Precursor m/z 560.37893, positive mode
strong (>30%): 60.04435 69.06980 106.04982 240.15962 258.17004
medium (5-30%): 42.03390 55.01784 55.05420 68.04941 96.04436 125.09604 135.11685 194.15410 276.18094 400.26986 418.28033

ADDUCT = [M+H]+
FORMULA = C29H53NO9
FRAGMENTS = 258.17004 C13H24NO4+; 240.15962 C13H22NO3+; 106.04982 C3H8NO3+
RDBE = 4
GROUPS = carboxylic acid, ester, amide, alcohol
SMILES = CC(C)CCCCC(CC(=O)NC(CO)C(=O)O)OC(=O)CC(CCC(C)C)OC(=O)CC(O)CCC(C)C
INSTRUMENT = Orbitrap ID-X, MSn scans merged into one pseudo-MS2
COLLISION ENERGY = merged NCE 15/20/40/60
